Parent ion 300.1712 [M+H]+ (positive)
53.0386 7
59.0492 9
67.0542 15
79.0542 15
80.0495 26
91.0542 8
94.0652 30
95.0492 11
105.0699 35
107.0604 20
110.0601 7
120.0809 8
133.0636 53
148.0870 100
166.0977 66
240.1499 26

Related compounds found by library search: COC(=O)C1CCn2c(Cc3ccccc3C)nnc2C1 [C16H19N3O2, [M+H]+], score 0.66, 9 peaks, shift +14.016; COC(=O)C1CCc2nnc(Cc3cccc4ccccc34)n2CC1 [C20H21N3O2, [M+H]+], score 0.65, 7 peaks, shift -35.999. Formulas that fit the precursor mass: C17H21N3O2 (+1.8 ppm), C15H26NO3P (-3.7 ppm), C14H25ClF3N (+3.9 ppm); 12 CHNOPSFCl formulas within 5 ppm. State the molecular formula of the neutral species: C17H21N3O2. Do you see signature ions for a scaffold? 91.0542 = benzyl/tropylium. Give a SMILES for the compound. C1Cn2c(nnc2Cc2ccccc2C)CCC1C(=O)OC. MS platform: Orbitrap ID-X. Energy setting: NCE 60%.
